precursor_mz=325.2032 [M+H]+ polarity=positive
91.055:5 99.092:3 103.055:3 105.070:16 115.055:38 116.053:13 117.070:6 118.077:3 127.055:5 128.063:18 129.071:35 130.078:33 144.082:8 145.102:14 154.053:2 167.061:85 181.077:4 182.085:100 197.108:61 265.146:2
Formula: C19H24N4O
Precursor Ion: C19H25N4O+
Fragments: 197.108 C13H13N2+; 182.085 C12H10N2+; 181.077 C12H9N2+; 117.070 C9H9+; 115.055 C9H7+
Smiles: CN1CCN(c2oc(-c3ccc(C(C)(C)C)cc3)nc2C#N)CC1
Instrument: Bruker timsTOF Pro 2
Collision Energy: 60 eV
Ccs: 195.2
